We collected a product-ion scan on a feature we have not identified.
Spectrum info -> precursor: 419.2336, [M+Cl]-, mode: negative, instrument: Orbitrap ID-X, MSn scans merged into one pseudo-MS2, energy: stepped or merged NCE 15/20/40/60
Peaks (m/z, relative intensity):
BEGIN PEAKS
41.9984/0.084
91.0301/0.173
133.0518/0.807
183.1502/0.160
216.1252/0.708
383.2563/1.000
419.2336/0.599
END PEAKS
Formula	C21H32N6O
Smiles	C1CCN(CC(C)C)CC1C(=O)NCC(Nc1ncnn2cccc12)C1CC1
Name	N-[2-cyclopropyl-2-({pyrrolo[2,1-f][1,2,4]triazin-4-yl}amino)ethyl]-1-(2-methylpropyl)piperidine-3-carboxamide
